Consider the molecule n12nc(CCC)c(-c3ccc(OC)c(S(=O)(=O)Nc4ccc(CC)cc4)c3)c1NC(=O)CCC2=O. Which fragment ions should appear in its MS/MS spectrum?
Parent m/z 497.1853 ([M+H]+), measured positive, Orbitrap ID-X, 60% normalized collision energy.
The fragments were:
106.065   100, 121.088   33, 120.080   6
